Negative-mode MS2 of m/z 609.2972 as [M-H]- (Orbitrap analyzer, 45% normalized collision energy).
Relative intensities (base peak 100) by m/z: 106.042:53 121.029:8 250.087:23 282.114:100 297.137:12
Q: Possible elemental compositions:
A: C37H42N2O6 (+0.3 ppm), C23H44F5N6O5P (+2.3 ppm), C23H53ClFN6O3PS2 (+2.3 ppm), C29H45F2N6O2PS (+2.4 ppm), C21H50N6O10S2 (+2.4 ppm); 245 CHNOPSFCl formulas within 5 ppm
Q: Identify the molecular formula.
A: C37H42N2O6
Q: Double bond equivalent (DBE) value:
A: 18
Q: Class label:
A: Benzylisoquinolines
Q: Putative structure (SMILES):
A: COc1cc2c(cc1OC)C(Cc1ccc(O)c(Oc3cc4c(cc3OC)CCN(C)C4Cc3ccc(O)cc3)c1)N(C)CC2
Q: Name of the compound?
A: Liensinine
Q: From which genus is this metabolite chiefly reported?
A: Nelumbo
